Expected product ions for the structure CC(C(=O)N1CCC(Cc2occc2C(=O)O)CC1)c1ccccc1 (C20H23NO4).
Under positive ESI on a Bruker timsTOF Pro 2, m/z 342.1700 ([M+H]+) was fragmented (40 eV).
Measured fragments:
77.040, int 3 C6H5+; 79.055, int 4 C6H7+;
82.066, int 37 C5H8N+; 103.055, int 3 C8H7+;
105.070, int 100 C8H9+; 125.024, int 7 C6H5O3+;
147.081, int 11 C10H11O+; 174.092, int 2 C11H12NO+;
192.103, int 13 C11H14NO2+; 210.113, int 29 C11H16NO3+
CCS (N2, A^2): 182.3
